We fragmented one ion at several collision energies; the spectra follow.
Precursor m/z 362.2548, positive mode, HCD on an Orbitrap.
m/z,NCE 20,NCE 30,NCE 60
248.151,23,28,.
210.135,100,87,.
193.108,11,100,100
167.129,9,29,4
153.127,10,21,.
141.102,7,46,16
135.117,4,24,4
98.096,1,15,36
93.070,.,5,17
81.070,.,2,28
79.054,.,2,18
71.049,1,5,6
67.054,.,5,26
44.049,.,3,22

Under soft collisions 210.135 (C9H16N5O+) leads; under hard collisions 193.108 (C9H13N4O+) leads.
Question: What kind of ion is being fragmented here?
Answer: [M+H]+
Question: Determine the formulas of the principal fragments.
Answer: 248.151 C12H18N5O+; 210.135 C9H16N5O+; 193.108 C9H13N4O+; 167.129 C8H15N4+; 153.127 C10H17O+; 141.102 C7H13N2O+; 135.117 C10H15+; 98.096 C6H12N+
Question: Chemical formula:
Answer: C19H31N5O2
Question: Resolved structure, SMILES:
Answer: O=C(NC1CCOC2(CCCCC2)C1)N1CCCC(Cn2ccnn2)C1
